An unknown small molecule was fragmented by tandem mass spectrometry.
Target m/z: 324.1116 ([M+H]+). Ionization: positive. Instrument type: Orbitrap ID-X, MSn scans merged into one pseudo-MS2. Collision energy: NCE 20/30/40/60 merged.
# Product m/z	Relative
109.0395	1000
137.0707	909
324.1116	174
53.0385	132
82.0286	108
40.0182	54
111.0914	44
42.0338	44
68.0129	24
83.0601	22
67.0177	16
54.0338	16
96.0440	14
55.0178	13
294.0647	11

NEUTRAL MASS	323.1037
PRECURSOR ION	C15H19ClN3O3+
FRAGMENTS	137.0707 C7H9N2O+, 111.0914 C6H11N2+, 109.0395 C5H5N2O+
FORMULA	C15H18ClN3O3
RDBE	8
GROUPS	amide; methoxy; benzene ring; pyrazole; aryl chloride
SMILES	c1c(C(=O)Nc2cc(OC)c(Cl)cc2OC)c(C)nn1CC
